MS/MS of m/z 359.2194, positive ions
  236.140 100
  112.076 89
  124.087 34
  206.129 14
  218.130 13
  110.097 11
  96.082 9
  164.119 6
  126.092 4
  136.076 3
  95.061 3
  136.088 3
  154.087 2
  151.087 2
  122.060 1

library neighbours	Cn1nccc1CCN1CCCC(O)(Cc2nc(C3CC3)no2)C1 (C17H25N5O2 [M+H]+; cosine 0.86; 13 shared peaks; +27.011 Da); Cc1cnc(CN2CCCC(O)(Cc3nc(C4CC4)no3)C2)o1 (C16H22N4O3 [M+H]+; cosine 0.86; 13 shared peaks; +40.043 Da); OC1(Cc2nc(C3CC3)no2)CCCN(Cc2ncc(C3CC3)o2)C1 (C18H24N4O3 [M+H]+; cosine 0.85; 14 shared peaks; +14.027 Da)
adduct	[M+H]+
candidate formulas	C18H26N6O2 (+1.1 ppm), C15H30ClF3N4 (+2.8 ppm), C13H32FN4O4P (-6.7 ppm), C19H31FO5 (-9.6 ppm); 41 CHNOPSFCl formulas within 10 ppm
formula	C18H26N6O2
rdbe	9
groups	alcohol, tertiary amine, piperidine
smiles	OC1(Cc2nc(C3CC3)no2)CCCN(Cc2nnc3n2CCCC3)C1
instrument	Bruker timsTOF Pro 2
collision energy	40 eV
ccs	185.8
